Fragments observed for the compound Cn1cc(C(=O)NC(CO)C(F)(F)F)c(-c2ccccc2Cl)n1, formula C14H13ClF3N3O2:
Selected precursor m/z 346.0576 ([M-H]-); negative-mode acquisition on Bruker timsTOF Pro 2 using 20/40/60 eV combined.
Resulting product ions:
90.034 20; 214.032 30; 234.037 99; 234.044 33 (C11H9ClN3O-); 235.041 100; 278.026 70; 302.027 11
